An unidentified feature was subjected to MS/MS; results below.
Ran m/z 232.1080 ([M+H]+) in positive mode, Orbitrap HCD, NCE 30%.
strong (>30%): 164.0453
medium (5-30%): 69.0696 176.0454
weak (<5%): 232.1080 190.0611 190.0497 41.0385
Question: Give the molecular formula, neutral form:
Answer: C12H13N3O2
Question: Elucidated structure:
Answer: CC(C1CC1)n1ncc2cc(C(=O)O)cnc21
